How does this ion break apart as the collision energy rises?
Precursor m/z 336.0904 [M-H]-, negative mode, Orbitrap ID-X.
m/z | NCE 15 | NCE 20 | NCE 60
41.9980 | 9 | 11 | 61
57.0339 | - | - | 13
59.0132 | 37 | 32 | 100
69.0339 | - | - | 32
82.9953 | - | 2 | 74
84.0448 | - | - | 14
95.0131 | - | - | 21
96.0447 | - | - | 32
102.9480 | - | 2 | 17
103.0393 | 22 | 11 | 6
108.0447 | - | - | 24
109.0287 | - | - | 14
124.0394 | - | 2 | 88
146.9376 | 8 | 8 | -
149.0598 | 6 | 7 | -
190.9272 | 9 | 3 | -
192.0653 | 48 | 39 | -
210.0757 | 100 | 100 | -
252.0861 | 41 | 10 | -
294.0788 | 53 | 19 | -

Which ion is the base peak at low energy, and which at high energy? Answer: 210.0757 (C10H12NO4-) and 59.0132 (C2H3O2-), respectively.
Question: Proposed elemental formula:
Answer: C16H19NO5S
Question: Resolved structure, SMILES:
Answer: CC(=O)OC(C)(C)C(=O)NCC(O)(c1ccco1)c1cccs1
